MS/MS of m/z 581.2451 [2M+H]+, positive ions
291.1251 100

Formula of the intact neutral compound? C14H15FN4O2
Give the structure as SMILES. O=C(NCc1n[nH]c(=O)[nH]1)C1(c2cccc(F)c2)CCC1
Instrument: Bruker timsTOF Pro 2
Collision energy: 20 eV
Collision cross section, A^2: 236.0
